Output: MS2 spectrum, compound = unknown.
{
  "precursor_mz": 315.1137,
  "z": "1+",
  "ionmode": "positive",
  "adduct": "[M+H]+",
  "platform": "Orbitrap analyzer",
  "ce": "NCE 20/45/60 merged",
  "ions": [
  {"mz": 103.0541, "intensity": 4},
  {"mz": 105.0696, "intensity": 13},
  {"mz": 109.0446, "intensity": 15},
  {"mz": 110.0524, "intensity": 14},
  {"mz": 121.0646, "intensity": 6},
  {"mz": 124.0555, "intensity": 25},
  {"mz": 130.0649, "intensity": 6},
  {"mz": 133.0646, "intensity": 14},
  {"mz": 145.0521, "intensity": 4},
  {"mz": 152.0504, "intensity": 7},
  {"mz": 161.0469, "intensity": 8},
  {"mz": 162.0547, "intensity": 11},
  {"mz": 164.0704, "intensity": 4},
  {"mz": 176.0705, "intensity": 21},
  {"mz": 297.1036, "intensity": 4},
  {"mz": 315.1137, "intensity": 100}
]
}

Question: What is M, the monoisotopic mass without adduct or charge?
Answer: 314.1067
Question: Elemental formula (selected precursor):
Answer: C17H16FN2O3+
Question: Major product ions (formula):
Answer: 176.0705 C10H10NO2+, 124.0555 C7H7FN+, 109.0446 C7H6F+
Question: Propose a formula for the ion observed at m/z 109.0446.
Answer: C7H6F+
Question: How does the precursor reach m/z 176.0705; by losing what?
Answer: C7H6FNO
Question: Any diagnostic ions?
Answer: 109.0446 = fluorobenzyl
Question: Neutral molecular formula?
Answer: C17H15FN2O3
Question: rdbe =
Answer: 11
Question: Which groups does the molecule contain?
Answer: amide, lactam, benzene ring, aryl fluoride
Question: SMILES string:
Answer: O=C(COc1cccc2c1CCNC2=O)Nc1ccc(F)cc1
